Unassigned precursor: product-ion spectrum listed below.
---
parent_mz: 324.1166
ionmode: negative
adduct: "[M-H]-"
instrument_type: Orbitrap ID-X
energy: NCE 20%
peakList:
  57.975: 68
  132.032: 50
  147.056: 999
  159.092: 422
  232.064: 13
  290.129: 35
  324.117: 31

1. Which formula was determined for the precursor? C18H18N3OS-
2. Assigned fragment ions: 159.092 C10H11N2-, 57.975 CNS-
3. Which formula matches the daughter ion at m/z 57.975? CNS-
4. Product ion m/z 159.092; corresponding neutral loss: C8H7NOS
5. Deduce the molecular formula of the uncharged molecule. C18H19N3OS
6. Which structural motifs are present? methoxy, aniline nitrogen, benzene ring, indole
7. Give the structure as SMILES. COc1ccc(NC(=S)NCCc2c[nH]c3ccccc23)cc1
